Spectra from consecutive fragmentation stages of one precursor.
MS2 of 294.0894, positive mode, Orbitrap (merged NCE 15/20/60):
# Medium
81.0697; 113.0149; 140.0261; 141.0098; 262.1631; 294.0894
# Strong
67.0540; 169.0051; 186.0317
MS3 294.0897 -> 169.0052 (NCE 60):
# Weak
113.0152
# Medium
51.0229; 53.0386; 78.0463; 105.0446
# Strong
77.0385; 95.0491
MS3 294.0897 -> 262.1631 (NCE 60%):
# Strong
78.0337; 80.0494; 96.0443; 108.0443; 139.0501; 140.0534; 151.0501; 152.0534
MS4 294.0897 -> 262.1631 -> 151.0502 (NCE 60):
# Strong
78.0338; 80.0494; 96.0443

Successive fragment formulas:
C15H17ClNO3+ -(C7H11NO)-> C8H6ClO2+
1. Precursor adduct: [M+H]+
2. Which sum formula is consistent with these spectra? C15H16ClNO3
3. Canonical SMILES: O=C(CC1C=CCC1)NC(C(=O)O)c1ccc(Cl)cc1
